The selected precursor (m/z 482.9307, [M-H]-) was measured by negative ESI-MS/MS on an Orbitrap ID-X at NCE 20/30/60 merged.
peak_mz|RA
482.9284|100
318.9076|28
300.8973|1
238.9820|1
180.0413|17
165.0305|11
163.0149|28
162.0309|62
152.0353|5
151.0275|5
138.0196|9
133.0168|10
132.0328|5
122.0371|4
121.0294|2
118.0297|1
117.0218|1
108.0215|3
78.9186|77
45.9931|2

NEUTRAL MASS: 483.9382
PRECURSOR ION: C16H13Br2N4O4-
FORMULA: C16H14Br2N4O4
GROUPS: amide, phenol, aniline nitrogen, nitro, benzene ring, aryl bromide
NAME: L67
SMILES: Cc1c(Br)cc(NCC(=O)NN=Cc2cc([N+](=O)[O-])ccc2O)cc1Br
